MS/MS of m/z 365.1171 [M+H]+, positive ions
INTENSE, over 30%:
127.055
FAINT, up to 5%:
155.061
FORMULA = C17H20N2O5S
FRAGMENTS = 127.055 C10H7+
SMILES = CC(C)(NC(=O)CCNS(=O)(=O)c1ccc2ccccc2c1)C(=O)O
INSTRUMENT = Bruker timsTOF Pro 2
COLLISION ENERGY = 60 eV
CCS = 185.6
